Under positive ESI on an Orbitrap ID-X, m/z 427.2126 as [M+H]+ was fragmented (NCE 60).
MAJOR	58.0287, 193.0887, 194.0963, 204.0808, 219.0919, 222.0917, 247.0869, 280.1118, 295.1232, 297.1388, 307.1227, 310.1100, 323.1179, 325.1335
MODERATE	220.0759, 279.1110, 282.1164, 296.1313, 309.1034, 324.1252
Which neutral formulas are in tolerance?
C26H26N4O2 (-0.6 ppm), C15H28F6N4O3 (-2.9 ppm), C12H31N10O3PS (+3.4 ppm); 59 CHNOPSFCl formulas within 5 ppm
Which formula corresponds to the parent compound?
C26H26N4O2
Can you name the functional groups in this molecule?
amide; tertiary amine; benzene ring; indole
Name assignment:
MEK inhibitor
Candidate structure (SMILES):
CNC(=O)c1ccc2c(C(=Nc3cccc(CN(C)C)c3)c3ccccc3)c(O)[nH]c2c1
